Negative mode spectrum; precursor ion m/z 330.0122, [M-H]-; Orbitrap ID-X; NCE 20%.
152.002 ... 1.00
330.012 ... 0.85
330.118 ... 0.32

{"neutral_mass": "331.0182", "formula": "C15H10ClN3O2S", "precursor_ion": "C15H9ClN3O2S-", "name": "7-chloro-2-[(2-oxo-2-phenylethyl)sulfanyl]-4H-pyrido[1,2-a][1,3,5]triazin-4-one", "smiles": "O=C(CSc1nc(=O)n2cc(Cl)ccc2n1)c1ccccc1"}
